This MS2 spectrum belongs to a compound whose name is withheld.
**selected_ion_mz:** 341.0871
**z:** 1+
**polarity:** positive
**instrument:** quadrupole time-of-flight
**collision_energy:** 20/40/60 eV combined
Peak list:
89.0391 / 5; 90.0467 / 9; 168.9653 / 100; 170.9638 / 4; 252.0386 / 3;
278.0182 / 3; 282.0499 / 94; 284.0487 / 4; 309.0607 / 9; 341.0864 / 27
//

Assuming [M+H]+, subtracting the adduct gives 341.0871 - 1.0073 = 340.0798 Da for the neutral.
Allowing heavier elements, C15H21BrN2O2 fits at +3.5 ppm (RDBE 6).
Main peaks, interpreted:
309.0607 C14H18BrN2O+, loss of methanol (CH4O)
282.0499 C13H17BrNO+, loss of C2H5NO
168.9653 C7H6Br+, loss of C8H16N2O2
90.0467 C7H6+, loss of C8H16BrN2O2
89.0391 C7H5+, loss of C8H17BrN2O2
Parts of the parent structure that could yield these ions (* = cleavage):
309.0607 *CC1(C(=O)NC)CCCN1Cc1cccc(Br)c1
282.0499 *C1(COC)CCCN1Cc1cccc(Br)c1
168.9653 *Cc1cccc(Br)c1
90.0467 *Cc1cccc(*)c1
Result: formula C15H21BrN2O2, SMILES N1(Cc2cccc(Br)c2)CCCC1(COC)C(=O)NC
